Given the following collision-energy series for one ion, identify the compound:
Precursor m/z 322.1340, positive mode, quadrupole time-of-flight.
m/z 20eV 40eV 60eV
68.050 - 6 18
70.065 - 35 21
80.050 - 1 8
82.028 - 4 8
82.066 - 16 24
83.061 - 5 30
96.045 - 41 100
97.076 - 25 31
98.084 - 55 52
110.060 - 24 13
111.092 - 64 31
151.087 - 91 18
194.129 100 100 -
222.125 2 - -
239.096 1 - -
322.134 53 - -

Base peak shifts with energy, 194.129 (C10H16N3O+) first, then 96.045 (C5H6NO+) at the top of the ramp.
{"adduct": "[M+H]+", "fragments": "194.129 C10H16N3O+, 151.087 C8H11N2O+, 111.092 C6H11N2+, 110.060 C6H8NO+, 98.084 C5H10N2+, 97.076 C5H9N2+, 96.045 C5H6NO+, 83.061 C4H7N2+", "formula": "C14H19N5O2S", "smiles": "c1c(C)noc1CN1CCN(CC(=O)Nc2nccs2)CC1"}
